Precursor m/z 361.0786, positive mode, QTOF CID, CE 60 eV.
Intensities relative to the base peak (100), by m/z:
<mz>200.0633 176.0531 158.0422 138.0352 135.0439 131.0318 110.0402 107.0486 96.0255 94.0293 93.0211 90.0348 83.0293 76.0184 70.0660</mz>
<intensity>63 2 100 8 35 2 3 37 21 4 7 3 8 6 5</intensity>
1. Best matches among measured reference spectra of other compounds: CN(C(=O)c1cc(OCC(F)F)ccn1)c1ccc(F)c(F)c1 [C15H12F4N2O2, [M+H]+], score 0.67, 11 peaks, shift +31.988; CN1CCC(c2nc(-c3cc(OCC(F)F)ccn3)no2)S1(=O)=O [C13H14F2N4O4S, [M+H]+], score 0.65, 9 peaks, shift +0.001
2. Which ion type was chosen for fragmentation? [M+H]+
3. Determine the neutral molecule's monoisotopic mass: 360.0704
4. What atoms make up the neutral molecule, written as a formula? C13H14F2N4O4S
5. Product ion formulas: 200.0633 C8H8F2N3O+, 158.0422 C7H6F2NO+, 138.0352 C7H5FNO+
6. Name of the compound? 5-{3-[5-(2,2-difluoroethoxy)pyridin-2-yl]-1,2,4-oxadiazol-5-yl}-2-methyl-1lambda6,2-thiazolidine-1,1-dione
7. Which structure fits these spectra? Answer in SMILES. c1(-c2ccc(OCC(F)F)cn2)noc(C2CCN(C)S2(=O)=O)n1
